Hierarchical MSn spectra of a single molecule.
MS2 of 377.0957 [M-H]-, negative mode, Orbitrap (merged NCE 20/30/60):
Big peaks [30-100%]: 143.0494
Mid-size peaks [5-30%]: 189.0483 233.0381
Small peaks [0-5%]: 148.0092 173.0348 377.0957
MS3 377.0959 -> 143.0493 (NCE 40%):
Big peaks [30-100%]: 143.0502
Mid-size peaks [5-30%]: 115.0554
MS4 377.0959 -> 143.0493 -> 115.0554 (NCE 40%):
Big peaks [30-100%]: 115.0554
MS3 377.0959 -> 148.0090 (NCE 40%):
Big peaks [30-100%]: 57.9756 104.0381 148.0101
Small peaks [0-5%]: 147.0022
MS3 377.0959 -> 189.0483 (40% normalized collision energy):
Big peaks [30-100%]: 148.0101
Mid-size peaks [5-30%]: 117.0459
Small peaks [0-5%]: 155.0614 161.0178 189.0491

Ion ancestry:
C21H17N2O3S- -(C14H13O3)-> C7H4N2S-
C21H17N2O3S- -(C11H8O3)-> C10H9N2S-
1. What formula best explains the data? C21H18N2O3S
2. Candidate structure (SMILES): O=C(O)Cn1c(SCCOc2cccc3ccccc23)nc2ccccc21
